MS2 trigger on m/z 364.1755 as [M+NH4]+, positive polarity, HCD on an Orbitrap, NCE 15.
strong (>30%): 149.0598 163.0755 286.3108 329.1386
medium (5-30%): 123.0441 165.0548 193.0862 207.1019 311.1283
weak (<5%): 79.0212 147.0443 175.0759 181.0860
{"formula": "C19H22O6", "class": "Linear diarylheptanoids", "smiles": "O=C(CCc1ccc(O)c(O)c1)CCC(O)Cc1ccc(O)c(O)c1"}
